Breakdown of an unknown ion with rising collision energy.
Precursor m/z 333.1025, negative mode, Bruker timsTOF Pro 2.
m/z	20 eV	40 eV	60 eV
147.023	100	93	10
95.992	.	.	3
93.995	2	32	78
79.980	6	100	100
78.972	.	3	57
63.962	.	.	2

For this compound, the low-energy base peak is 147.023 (C4H7N2O2S-) and the high-energy base peak is 79.980 (H2NO2S-).
Question: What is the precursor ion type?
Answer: [M-H]-
Question: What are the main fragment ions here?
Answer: 147.023 C4H7N2O2S-, 93.995 CH4NO2S-, 79.980 H2NO2S-, 78.972 HNO2S-
Question: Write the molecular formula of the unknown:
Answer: C15H18N4O3S
Question: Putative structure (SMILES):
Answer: COc1ccc(-c2c[nH]c(CNS(=O)(=O)CCCC#N)n2)cc1
